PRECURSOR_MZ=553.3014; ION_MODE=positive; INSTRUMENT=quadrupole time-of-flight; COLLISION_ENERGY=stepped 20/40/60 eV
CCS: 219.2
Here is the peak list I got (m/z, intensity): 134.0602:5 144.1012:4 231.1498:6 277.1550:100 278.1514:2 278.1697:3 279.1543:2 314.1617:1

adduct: [2M+H]+
neutral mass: 276.1474
formula: C15H20N2O3
fragments: 277.1550 C15H21N2O3+; 231.1498 C14H19N2O+; 134.0602 C8H8NO+
smiles: Cc1ccncc1CC(=O)N1CCC(C)(C(=O)O)CC1
name: 4-methyl-1-[2-(4-methylpyridin-3-yl)acetyl]piperidine-4-carboxylic acid
